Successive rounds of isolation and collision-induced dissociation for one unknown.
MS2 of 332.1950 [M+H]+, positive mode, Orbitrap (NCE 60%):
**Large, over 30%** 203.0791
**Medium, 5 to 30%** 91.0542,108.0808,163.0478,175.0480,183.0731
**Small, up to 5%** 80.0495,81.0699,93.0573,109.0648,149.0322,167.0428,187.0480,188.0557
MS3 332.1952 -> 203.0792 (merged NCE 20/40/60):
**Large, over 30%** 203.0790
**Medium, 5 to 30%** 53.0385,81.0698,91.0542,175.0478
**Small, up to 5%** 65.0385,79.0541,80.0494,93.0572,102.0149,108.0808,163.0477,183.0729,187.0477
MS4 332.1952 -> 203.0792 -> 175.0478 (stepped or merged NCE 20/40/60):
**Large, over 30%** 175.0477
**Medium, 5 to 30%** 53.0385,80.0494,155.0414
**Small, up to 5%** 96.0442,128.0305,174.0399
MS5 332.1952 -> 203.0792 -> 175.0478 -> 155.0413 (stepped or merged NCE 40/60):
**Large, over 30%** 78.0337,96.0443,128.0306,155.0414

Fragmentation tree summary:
C16H25F3N3O+ -(C7H15NO)-> C9H10F3N2+ -(C2H4)-> C7H6F3N2+ -(FH)-> C7H5F2N2+
Which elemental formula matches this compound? C16H24F3N3O
Output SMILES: CC1(C)CC(NCc2nc(C(F)(F)F)n3c2CCCC3)CCO1
